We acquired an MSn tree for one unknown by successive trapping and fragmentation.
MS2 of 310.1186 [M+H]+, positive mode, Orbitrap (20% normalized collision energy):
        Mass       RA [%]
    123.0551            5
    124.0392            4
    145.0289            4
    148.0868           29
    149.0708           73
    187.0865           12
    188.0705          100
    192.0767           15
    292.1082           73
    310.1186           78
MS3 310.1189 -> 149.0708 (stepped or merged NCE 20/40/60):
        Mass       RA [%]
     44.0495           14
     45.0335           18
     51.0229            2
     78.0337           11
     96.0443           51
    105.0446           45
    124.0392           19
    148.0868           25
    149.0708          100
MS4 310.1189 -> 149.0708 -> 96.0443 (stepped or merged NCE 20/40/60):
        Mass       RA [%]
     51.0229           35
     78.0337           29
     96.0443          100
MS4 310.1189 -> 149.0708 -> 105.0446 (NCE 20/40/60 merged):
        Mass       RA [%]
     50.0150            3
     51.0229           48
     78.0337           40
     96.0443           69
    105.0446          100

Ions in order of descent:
C17H16N3O3+ -(C9H7NO2)-> C8H9N2O+ -(C3H3N)-> C5H6NO+
C17H16N3O3+ -(C9H7NO2)-> C8H9N2O+ -(C2H4O)-> C6H5N2+
{"formula": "C17H15N3O3", "smiles": "O=C(NCCNC(=O)c1cc2ccccc2o1)c1ccccn1"}
